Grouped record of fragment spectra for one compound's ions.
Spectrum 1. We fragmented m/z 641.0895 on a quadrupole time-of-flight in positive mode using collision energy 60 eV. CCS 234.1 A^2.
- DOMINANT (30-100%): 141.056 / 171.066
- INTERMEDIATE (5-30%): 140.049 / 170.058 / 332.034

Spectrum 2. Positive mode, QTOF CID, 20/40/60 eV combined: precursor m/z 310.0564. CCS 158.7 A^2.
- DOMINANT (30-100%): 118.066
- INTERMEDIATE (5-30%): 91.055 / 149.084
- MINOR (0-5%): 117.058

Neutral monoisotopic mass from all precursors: 309.0501 from 641.0895 as [2M+Na]+; 309.0491 from 310.0564 as [M+H]+.
Question: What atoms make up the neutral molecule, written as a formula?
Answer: C14H15NO3S2
Question: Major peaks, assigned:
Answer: from the [M+H]+ precursor, 149.084 C9H11NO+, 118.066 C8H8N+, 91.055 C7H7+
Question: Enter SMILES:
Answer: Cc1ccc(S(=O)(=O)N2c3ccccc3CC2CO)s1
Question: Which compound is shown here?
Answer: {1-[(5-methylthiophen-2-yl)sulfonyl]-2,3-dihydro-1H-indol-2-yl}methanol
